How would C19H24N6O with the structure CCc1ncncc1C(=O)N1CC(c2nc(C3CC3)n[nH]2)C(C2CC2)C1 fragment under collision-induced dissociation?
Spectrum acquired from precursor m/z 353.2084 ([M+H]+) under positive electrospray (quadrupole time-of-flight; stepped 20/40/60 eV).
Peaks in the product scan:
**S (30-100%)** 135.056 [C7H7N2O+],353.209 [C19H25N6O+]
**M (5-30%)** 80.050 [C5H6N+],107.061 [C6H7N2+],190.135 [C11H16N3+],217.146 [C12H17N4+],219.161 [C12H19N4+]
**W (0-5%)** 110.072 [C5H8N3+]
CCS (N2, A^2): 185.7
